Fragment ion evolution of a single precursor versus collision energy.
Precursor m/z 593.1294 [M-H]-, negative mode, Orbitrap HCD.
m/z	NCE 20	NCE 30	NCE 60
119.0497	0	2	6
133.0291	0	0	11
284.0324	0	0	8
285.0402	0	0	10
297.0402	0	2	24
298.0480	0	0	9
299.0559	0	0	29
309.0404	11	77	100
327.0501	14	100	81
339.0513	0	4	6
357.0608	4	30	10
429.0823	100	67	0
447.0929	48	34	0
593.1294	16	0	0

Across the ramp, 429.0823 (C21H17O10-) is the base peak at the low end and 309.0404 (C17H9O6-) at the high end.
Q: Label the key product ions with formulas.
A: 447.0929 C21H19O11-, 429.0823 C21H17O10-, 357.0608 C18H13O8-, 327.0501 C17H11O7-, 309.0404 C17H9O6-, 299.0559 C16H11O6-, 297.0402 C16H9O6-, 133.0291 C8H5O2-
Q: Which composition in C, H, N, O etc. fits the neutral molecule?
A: C30H26O13
Q: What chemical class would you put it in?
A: Phenylpropanoids and polyketides > Flavonoids
Q: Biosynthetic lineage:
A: Shikimates and Phenylpropanoids / Flavonoids / Flavones
Q: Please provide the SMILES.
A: O=C(C=Cc1ccc(O)cc1)OC1C(c2c(O)cc(O)c3c(=O)cc(-c4ccc(O)c(O)c4)oc23)OC(CO)C(O)C1O
Q: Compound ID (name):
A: Orientin-2''-O-p-trans-coumarate
